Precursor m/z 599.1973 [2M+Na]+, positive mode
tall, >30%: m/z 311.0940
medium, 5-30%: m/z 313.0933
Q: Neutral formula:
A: C14H16N4OS
Q: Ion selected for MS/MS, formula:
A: C28H32N8NaO2S2+
Q: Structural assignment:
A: CC1CCN(C)c2ccccc2N1C(=O)c1csnn1
Q: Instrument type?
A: Bruker timsTOF Pro 2
Q: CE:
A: 20/40/60 eV combined
Q: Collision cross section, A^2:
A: 245.3
